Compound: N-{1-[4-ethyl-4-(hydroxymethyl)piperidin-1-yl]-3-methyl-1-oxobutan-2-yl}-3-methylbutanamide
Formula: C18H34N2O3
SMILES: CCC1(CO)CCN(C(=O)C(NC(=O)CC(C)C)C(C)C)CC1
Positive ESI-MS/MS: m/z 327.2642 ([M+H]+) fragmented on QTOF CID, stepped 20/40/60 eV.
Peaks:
>30%	144.139 [C8H18NO+]
5-30%	72.081 [C4H10N+] 126.128 [C8H16N+] 156.139 [C9H18NO+] 184.134 [C10H18NO2+]
<5%	84.081 [C5H10N+]
CCS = 182.9
